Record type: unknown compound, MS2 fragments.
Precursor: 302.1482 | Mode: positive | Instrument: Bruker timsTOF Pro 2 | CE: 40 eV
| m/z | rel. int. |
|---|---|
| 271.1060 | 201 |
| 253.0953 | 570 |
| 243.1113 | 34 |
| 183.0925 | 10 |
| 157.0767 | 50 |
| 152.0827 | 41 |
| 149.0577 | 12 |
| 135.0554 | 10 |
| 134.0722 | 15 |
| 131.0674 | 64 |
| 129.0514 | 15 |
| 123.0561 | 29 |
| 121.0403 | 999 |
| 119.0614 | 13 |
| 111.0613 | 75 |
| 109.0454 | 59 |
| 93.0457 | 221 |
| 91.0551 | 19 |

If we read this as [M+H]+, the neutral should be 302.1482 - 1.0073 = 301.1409 Da.
Mass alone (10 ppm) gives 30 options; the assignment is C14H18F3N3O, error +2.4 ppm, RDBE 6.
Explaining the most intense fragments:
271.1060 C13H14F3N2O+, loss of methylamine (CH5N)
253.0953 C13H12F3N2+, loss of CH7NO
152.0827 C7H10N3O+, loss of C7H9F3
131.0674 C7H9F2+, loss of C7H10FN3O
121.0403 C6H5N2O+, loss of C8H14F3N
So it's C1CC(Nc2ncccc2C(=O)NC)CCC1C(F)(F)F, which fits C14H18F3N3O.
